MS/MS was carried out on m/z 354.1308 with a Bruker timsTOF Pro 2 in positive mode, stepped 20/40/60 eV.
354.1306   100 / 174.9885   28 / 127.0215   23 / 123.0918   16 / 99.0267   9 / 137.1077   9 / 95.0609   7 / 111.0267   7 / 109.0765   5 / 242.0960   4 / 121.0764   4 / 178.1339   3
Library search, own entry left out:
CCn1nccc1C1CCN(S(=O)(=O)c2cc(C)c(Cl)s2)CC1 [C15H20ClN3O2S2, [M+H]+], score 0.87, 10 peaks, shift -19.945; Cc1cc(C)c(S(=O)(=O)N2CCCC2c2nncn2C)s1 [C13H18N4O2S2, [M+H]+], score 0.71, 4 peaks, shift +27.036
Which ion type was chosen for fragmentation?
[M+H]+
State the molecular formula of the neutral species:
C16H23N3O2S2
What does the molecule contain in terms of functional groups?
sulfonamide; piperidine; thiophene; pyrazole
What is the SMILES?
CCn1nccc1C1CCN(S(=O)(=O)c2cc(C)c(C)s2)CC1
